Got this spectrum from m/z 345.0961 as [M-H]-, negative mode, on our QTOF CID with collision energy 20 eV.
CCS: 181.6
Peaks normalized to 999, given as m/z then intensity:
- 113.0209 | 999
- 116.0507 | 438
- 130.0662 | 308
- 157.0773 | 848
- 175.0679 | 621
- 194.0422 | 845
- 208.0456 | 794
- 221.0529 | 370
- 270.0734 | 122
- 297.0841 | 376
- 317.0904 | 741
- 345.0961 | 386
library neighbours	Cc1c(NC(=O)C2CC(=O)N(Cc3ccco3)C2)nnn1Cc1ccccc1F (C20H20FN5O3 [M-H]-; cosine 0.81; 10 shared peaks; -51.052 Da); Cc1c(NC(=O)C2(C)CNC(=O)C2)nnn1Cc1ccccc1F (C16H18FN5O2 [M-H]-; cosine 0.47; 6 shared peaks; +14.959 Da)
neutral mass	346.1041
candidate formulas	C17H13F3N4O (-2.2 ppm), C9H15ClF4N8 (-3.1 ppm), C14H14F4N4O2 (-5.5 ppm), C16H18ClF3N2O (-7.5 ppm), C11H24ClFN4OS2 (-8.8 ppm); 92 CHNOPSFCl formulas within 10 ppm
formula	C17H13F3N4O
fragments	175.0679 C10H8FN2-; 157.0773 C10H9N2-; 113.0209 C6H3F2-
smiles	Cc1c(NC(=O)c2cc(F)cc(F)c2)nnn1Cc1ccccc1F
